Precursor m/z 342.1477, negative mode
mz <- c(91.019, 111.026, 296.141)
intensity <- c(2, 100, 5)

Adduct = [M+HCOO]-
Formula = C14H20FN3O3
Fragments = 296.141 C14H19FN3O3-, 111.026 C6H4FO-
Smiles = CC(C)(CNC(=O)NCCOc1cccc(F)c1)C(N)=O
Instrument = Bruker timsTOF Pro 2
Collision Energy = 20/40/60 eV combined
Ccs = 183.6
